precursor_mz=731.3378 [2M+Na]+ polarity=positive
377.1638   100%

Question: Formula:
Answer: C21H23FN2O2
Question: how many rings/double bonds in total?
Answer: 11
Question: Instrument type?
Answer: Bruker timsTOF Pro 2
Question: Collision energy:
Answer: 40 eV
Question: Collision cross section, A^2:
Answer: 264.9
